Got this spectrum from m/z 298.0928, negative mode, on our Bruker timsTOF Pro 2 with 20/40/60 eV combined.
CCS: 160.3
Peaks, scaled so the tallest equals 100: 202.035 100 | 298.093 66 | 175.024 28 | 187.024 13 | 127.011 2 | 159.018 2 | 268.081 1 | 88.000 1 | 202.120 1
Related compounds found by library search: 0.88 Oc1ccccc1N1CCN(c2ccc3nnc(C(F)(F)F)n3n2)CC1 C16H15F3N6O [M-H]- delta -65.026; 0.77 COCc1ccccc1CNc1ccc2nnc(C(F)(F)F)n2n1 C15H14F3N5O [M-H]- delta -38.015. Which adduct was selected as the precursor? [M-H]-. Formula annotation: C12H12F3N5O. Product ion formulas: 202.035 C6H3F3N5-; 187.024 C6H2F3N4-. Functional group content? alcohol; trifluoromethyl. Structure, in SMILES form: OCC1C=CC(Nc2ccc3nnc(C(F)(F)F)n3n2)C1. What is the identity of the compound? [(1R,4S)-4-{[3-(trifluoromethyl)-[1,2,4]triazolo[4,3-b]pyridazin-6-yl]amino}cyclopent-2-en-1-yl]methanol.
